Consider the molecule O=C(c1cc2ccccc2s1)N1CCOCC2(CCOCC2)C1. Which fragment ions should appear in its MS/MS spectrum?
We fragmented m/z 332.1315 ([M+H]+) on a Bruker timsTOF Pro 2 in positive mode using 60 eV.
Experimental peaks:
<peaks>
89.0392(560)
133.0110(878) [C8H5S+]
161.0060(1000) [C9H5OS+]
</peaks>
Ion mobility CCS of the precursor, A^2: 174.5
